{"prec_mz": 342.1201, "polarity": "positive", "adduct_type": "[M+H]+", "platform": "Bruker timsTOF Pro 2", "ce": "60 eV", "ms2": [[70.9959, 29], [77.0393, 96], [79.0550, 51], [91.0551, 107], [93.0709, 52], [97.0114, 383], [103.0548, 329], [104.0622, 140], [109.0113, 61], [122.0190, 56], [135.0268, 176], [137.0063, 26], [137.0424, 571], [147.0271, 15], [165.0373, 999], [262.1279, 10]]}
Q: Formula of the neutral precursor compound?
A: C16H23NO3S2
Q: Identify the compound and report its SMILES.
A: CS(=O)(=O)CC1CCCCN1C(=O)c1csc2c1CCCC2
